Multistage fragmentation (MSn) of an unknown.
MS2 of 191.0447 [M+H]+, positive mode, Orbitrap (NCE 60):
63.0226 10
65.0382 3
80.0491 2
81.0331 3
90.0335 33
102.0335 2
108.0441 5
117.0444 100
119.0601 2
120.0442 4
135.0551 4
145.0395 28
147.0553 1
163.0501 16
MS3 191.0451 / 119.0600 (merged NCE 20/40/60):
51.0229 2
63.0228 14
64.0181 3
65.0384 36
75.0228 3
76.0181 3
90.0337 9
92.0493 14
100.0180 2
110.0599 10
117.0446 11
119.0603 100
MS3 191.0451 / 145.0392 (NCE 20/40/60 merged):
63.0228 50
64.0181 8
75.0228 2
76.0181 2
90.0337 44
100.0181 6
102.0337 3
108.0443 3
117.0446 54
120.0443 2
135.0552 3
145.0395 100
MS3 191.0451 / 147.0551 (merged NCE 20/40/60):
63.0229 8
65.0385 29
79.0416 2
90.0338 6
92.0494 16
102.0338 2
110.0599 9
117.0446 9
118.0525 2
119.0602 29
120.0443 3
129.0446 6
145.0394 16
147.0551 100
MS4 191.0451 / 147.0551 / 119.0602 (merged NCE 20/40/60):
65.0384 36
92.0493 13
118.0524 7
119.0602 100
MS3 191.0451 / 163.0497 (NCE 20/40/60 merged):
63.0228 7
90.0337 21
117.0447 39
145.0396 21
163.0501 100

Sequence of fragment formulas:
C9H7N2O3+, minus C2O3 gives C7H7N2+
C9H7N2O3+, minus CH2O2 gives C8H5N2O+
C9H7N2O3+, minus CO2 gives C8H7N2O+, minus CO gives C7H7N2+
C9H7N2O3+, minus CO gives C8H7N2O2+
1. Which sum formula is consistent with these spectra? C9H6N2O3
2. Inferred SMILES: O=C(O)c1ccc2c(=O)[nH]ccc2n1
